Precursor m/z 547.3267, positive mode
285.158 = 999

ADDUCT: [2M+Na]+
FORMULA: C15H22N2O2
RDBE: 6
INSTRUMENT: Bruker timsTOF Pro 2
COLLISION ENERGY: 40 eV
CCS: 248.2
